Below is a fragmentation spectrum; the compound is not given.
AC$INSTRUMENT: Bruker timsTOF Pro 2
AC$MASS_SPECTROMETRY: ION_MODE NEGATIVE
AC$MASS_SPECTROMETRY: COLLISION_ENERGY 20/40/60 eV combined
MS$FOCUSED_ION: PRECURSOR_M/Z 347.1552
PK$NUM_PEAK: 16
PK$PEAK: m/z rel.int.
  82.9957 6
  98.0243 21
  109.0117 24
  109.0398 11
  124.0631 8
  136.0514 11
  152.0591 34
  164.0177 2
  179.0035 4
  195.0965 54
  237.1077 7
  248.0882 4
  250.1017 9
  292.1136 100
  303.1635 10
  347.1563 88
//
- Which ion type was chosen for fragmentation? [M-H]-
- Exact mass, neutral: 348.1620
- Which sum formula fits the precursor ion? C17H23N4O2S-
- Assign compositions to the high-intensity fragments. 195.0965 C10H15N2S-, 152.0591 C7H8N2O2-, 109.0117 C6H5S-
- Formula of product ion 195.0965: C10H15N2S-
- Which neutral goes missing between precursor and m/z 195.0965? C7H8N2O2
- State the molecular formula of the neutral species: C17H24N4O2S
- How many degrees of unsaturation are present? 8
- Please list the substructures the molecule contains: tertiary amine; urea; piperazine; thiophene
- Proposed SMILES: CCc1noc(C)c1NC(=O)N1CCN(C(C)c2ccsc2)CC1
